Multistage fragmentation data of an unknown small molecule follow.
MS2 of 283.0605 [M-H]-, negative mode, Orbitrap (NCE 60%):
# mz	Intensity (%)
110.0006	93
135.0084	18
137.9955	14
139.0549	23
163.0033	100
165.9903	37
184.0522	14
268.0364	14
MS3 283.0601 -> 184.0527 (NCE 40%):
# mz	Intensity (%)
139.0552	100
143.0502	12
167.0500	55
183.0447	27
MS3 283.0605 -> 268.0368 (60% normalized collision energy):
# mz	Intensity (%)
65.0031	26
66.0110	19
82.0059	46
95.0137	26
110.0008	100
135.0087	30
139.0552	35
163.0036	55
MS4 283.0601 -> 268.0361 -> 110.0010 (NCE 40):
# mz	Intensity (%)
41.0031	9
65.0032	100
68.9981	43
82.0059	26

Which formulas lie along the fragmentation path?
C16H11O5- -(CH3)-> C15H8O5-
1. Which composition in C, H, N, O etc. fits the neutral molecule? C16H12O5
2. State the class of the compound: Phenylpropanoids and polyketides > Flavonoids > O-methylated flavonoids
3. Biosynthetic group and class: Shikimates and Phenylpropanoids; Flavonoids
4. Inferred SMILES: c1(O)cc(O)c(OC)c2oc(-c3ccccc3)cc(=O)c12
5. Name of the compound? Wogonin
6. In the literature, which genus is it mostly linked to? Scutellaria
